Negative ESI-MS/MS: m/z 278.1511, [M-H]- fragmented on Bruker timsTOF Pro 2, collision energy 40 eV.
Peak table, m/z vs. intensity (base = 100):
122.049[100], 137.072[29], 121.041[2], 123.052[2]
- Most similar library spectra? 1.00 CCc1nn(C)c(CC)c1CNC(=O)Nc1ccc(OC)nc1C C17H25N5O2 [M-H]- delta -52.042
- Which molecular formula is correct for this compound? C14H21N3O3
- Exercise: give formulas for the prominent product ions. 137.072 C7H9N2O-; 122.049 C6H6N2O-
- Substructure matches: urea, pyridine
- Structure, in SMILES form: Cc1cc(=O)n(C)cc1NC(=O)NC(C)C1CCCO1
